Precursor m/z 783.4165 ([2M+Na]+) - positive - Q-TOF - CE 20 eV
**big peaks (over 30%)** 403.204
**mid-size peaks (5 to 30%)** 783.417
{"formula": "C20H32N2O3S"}
